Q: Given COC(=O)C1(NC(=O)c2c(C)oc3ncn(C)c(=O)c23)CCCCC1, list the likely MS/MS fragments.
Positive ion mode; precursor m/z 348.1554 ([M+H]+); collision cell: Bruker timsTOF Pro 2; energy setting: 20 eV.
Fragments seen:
ProductMz;Abund (%)
190.062;3.1
191.047;5.4
270.125;7.0
288.135;100.0
316.130;6.3
348.156;4.0
Ion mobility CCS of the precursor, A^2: 178.2
